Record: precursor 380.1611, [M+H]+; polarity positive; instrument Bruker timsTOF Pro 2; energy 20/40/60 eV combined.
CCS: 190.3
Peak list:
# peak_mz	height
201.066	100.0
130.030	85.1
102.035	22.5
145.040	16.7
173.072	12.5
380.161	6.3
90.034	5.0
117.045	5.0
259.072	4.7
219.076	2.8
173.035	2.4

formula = C21H21N3O4
name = [(2-ethylphenyl)carbamoyl]methyl 3-ethyl-4-oxo-3,4-dihydrophthalazine-1-carboxylate
smiles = c1(CC)ccccc1NC(=O)COC(=O)c1nn(CC)c(=O)c2ccccc12
